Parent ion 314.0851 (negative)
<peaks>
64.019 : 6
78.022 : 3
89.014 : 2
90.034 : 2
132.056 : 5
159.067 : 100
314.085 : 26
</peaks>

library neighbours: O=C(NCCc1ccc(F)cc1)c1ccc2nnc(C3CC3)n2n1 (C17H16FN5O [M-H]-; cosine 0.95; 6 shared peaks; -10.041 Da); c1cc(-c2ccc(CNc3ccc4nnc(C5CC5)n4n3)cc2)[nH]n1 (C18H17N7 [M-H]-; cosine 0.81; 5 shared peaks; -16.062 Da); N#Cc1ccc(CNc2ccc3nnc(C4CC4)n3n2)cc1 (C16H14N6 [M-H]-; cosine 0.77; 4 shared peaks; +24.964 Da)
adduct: [M-H]-
formula: C15H11F2N5O
precursor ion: C15H10F2N5O-
fragments: 159.067 C8H7N4-
smiles: O=C(Nc1ccc(F)c(F)c1)c1ccc2nnc(C3CC3)n2n1
instrument: Orbitrap ID-X
collision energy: NCE 20/30/60 merged
